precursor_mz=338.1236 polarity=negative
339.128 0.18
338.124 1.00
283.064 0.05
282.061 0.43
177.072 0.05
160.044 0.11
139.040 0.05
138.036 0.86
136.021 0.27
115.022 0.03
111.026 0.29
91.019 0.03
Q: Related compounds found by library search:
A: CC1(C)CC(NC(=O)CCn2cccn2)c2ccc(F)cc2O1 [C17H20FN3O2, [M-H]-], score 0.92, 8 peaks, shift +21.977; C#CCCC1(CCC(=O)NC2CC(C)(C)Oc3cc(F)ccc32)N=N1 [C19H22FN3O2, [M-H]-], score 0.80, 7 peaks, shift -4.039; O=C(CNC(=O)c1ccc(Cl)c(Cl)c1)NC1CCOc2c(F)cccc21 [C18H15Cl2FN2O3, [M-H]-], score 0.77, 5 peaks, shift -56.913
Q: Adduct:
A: [M-H]-
Q: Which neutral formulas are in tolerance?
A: C10H22FN7OS2 (-0.7 ppm), C17H22FNO3S (+1.3 ppm), C14H23F2NO4S (-2.1 ppm), C12H25N3O4S2 (+6.6 ppm); 50 CHNOPSFCl formulas within 10 ppm
Q: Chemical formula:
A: C17H22FNO3S
Q: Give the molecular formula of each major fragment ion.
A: 282.061 C13H13FNO3S-, 160.044 C6H10NO2S-, 138.036 C7H5FNO-, 136.021 C7H3FNO-, 111.026 C6H4FO-
Q: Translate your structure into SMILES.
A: C1(NC(=O)C2(O)CCSCC2)CC(C)(C)Oc2cc(F)ccc21
Q: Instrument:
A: Bruker timsTOF Pro 2
Q: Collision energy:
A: stepped 20/40/60 eV
Q: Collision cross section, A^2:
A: 182.1
